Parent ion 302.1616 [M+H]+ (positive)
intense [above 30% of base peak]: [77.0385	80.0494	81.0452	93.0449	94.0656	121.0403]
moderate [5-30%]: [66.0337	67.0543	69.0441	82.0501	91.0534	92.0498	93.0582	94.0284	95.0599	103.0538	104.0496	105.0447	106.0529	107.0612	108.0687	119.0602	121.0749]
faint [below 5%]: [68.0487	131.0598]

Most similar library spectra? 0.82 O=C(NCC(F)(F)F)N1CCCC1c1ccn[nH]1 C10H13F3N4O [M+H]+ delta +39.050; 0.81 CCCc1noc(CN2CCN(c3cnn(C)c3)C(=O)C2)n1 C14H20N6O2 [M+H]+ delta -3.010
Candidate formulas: C15H19N5O2 (+1.5 ppm), C11H24FNO7 (+2.1 ppm), C10H20ClN9 (+4.3 ppm), C10H25FN3O4P (-7.8 ppm); 23 CHNOPSFCl formulas within 10 ppm
Deduce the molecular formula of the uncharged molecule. C15H19N5O2
What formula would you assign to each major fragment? 121.0749 C7H9N2+, 121.0403 C6H5N2O+, 94.0656 C6H8N+, 93.0449 C5H5N2+, 81.0452 C4H5N2+, 80.0494 C5H6N+, 77.0385 C6H5+, 66.0337 C4H4N+
Structural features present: amide; pyrazole; pyrimidine
2D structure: Cc1ncncc1C(=O)NCC1CCCOC1c1cn[nH]c1
Instrument: Bruker timsTOF Pro 2
Energy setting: 60 eV
Collision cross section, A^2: 173.7
